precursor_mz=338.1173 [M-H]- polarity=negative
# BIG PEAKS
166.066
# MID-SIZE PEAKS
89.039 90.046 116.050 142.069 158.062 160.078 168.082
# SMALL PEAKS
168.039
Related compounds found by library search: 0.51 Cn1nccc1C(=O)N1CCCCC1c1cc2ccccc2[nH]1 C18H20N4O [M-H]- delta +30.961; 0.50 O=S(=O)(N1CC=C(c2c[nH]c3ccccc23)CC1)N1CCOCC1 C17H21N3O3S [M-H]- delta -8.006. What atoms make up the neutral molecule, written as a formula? C17H22ClNO4. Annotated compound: 4-chloro-3-{[4-(oxolan-3-yloxy)piperidin-1-yl]methyl}benzoic acid. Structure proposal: C1(OC2CCOC2)CCN(Cc2cc(C(=O)O)ccc2Cl)CC1. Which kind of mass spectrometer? Bruker timsTOF Pro 2. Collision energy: 60 eV. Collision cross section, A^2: 194.1.
